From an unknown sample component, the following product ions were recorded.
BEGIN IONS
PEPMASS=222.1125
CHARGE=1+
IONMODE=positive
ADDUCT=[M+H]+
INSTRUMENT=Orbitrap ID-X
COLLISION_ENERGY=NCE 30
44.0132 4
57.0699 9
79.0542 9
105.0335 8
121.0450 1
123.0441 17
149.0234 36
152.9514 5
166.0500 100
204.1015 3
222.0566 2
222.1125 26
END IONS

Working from [M+H]+: M = 222.1125 - 1.0073 = 221.1052 Da.
We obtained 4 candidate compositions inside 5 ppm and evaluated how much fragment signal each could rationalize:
C12H15NO3 +0.1 ppm, 97%
C10H17F2NS +1.1 ppm, 80%
C6H16N5O2P +4.8 ppm, 24%
Second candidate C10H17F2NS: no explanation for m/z 123.0441. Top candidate C12H15NO3: C7H7O2+.
C12H15NO3 (+0.1 ppm, RDBE 6) gives the best fit to the product ions.
Main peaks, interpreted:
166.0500 C8H8NO3+, loss of butene (C4H8)
149.0234 C8H5O3+, loss of C4H11N
123.0441 C7H7O2+, loss of C5H9NO
79.0542 C6H7+, loss of C6H9NO3
57.0699 C4H9+, loss of C8H7NO3; butyl cation
All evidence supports C12H15NO3 with the connectivity O=C(NC(C)(C)C)c1ccc(C(=O)O)cc1.
